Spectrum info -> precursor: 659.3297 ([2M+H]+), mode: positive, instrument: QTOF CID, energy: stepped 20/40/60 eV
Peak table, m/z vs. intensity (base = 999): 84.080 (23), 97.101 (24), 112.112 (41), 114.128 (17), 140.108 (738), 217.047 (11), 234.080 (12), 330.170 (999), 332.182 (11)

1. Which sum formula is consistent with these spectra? C19H23NO4
2. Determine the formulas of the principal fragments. 330.170 C19H24NO4+, 140.108 C8H14NO+, 112.112 C7H14N+
3. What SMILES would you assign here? CCC1CCCCN1C(=O)Cc1cc(=O)oc2cc(OC)ccc12
4. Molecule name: 4-[2-(2-ethylpiperidin-1-yl)-2-oxoethyl]-7-methoxy-2H-chromen-2-one
